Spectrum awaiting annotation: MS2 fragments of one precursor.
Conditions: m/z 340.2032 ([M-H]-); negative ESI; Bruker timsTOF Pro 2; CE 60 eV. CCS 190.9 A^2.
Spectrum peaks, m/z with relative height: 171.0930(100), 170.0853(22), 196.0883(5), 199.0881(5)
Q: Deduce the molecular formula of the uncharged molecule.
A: C20H27N3O2
Q: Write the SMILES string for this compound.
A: Cc1cccc(-c2nc(C(=O)N3CC(C)(C)OC(C)(C)C3)c(C)[nH]2)c1
